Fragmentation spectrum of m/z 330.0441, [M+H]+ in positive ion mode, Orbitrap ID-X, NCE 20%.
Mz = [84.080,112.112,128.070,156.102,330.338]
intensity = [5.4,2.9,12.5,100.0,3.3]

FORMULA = C12H16BrN3O3
SMILES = CCOC(=O)N1CCCC(Oc2ncc(Br)cn2)C1
